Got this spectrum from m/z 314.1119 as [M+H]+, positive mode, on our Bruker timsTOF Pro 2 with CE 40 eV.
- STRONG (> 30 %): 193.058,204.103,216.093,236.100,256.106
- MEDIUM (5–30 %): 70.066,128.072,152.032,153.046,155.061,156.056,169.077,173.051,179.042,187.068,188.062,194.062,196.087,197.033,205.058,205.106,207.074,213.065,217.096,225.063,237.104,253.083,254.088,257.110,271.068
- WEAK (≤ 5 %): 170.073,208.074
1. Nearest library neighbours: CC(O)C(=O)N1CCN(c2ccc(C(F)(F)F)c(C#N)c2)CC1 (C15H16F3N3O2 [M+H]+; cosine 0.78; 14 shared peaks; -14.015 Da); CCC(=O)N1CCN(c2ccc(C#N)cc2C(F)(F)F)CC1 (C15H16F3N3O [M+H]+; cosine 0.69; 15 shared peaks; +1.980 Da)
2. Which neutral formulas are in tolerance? C15H18F2NO2P (+1.0 ppm), C14H14F3N3O2 (+2.6 ppm), C19H17ClFN (+4.1 ppm); 46 CHNOPSFCl formulas within 10 ppm
3. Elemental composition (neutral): C14H14F3N3O2
4. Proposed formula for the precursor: C14H15F3N3O2+
5. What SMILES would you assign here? N#Cc1cc(N2CCN(C(=O)CO)CC2)ccc1C(F)(F)F
